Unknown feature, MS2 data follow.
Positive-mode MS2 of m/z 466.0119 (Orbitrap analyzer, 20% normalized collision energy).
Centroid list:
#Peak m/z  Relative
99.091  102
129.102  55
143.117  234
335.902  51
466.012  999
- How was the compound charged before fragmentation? [M+H]+
- Suggest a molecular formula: C19H21Br2N3O
- Based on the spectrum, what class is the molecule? Benzenoids > Benzene and substituted derivatives > Biphenyls and derivatives
- SMILES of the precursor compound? OC(CN1CCNCC1)Cn1c2ccc(Br)cc2c2cc(Br)ccc21
